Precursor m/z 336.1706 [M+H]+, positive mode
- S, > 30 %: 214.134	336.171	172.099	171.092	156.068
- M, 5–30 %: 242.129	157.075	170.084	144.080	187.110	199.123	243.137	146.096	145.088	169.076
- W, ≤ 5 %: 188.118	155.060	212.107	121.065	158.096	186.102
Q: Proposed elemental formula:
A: C20H21N3O2
Q: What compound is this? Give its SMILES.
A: Cc1c(C=NNC(=O)C(C)Oc2ccccc2)c2ccccc2n1C
Q: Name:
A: N'-[(1,2-dimethyl-1H-indol-3-yl)methylene]-2-phenoxypropanohydrazide
Q: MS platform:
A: Orbitrap ID-X
Q: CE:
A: stepped or merged NCE 20/30/60
